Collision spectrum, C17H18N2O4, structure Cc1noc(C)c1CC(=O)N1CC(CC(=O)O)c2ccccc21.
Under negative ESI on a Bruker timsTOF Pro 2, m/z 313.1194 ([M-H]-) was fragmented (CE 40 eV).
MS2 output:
strong (>30%): 130.0664 132.0819 146.0613 176.0716
medium (5-30%): 116.0510 128.0508
weak (<5%): 109.0288 110.0597 144.0452
